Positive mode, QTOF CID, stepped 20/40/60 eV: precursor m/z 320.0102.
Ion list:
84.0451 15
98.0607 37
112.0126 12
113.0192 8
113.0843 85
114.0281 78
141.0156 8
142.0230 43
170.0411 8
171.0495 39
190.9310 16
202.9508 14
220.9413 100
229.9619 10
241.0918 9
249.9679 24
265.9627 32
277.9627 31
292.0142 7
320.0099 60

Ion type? [M+H]+. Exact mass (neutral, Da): 319.0019. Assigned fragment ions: 277.9627 C9H7BrF2NO2+; 265.9627 C8H7BrF2NO2+; 220.9413 C7H4BrF2O+; 171.0495 C8H7F2NO+; 142.0230 C7H4F2O+; 114.0281 C6H4F2+; 113.0843 C6H11NO+; 98.0607 C5H8NO+. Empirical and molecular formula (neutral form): C12H12BrF2NO2. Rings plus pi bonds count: 6. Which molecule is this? 2-(2-bromo-4,6-difluorophenoxy)-N-(cyclopropylmethyl)acetamide. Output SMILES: O=C(COc1c(F)cc(F)cc1Br)NCC1CC1.
